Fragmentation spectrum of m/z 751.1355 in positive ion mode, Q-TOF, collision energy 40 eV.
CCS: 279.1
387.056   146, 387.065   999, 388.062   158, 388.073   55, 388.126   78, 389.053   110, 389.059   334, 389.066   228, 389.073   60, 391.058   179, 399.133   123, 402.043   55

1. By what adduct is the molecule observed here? [2M+Na]+
2. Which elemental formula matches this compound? C18H18Cl2N2O2
3. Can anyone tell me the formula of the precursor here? C36H36Cl4N4NaO4+
